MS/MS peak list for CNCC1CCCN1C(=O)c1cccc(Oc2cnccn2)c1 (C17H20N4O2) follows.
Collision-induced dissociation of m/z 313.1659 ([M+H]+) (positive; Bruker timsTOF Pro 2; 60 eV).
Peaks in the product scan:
strong (>30%): 116.0503 [C8H6N+] 171.0564 [C10H7N2O+]
medium (5-30%): 79.0298 [C4H3N2+] 89.0391 [C7H5+] 142.0538 [C9H6N2+] 143.0615 [C9H7N2+] 199.0512 [C11H7N2O2+]
weak (<5%): 75.0241 [C6H3+] 93.0341 [C6H5O+] 102.0345 [C7H4N+]
Collision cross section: 181.4
